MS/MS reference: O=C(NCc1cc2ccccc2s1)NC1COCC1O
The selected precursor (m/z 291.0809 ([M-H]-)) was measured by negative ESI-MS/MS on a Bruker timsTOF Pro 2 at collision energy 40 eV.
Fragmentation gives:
133.012 : 100, 128.036 : 12, 162.038 : 7, 102.056 : 5
Ion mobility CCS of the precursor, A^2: 182.2
